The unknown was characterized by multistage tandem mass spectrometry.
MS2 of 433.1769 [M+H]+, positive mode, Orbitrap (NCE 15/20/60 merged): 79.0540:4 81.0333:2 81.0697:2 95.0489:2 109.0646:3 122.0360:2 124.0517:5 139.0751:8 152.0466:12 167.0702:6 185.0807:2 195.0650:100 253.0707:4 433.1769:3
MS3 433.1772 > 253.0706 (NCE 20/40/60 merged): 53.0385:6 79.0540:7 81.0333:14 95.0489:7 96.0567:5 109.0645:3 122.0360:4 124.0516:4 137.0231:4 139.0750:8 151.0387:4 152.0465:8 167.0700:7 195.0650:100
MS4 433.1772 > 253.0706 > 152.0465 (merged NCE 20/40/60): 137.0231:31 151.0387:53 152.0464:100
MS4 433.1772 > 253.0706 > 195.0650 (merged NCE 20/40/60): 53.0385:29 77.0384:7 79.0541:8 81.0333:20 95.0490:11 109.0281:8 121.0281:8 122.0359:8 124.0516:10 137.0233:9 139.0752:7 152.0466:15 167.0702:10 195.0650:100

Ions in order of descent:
C22H26FN2O6+ -(C10H13FN2)-> C12H13O6+ -(C4H5O3)-> C8H8O3+
C22H26FN2O6+ -(C10H13FN2)-> C12H13O6+ -(C2H2O2)-> C10H11O4+
Best-fit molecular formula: C22H25FN2O6. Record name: 2-[4-(2-FLUOROPHENYL)PIPERAZIN-1-YL]-2-OXOETHYL 3,4,5-TRIMETHOXYBENZOATE. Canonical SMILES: COc1cc(C(=O)OCC(=O)N2CCN(c3ccccc3F)CC2)cc(OC)c1OC.
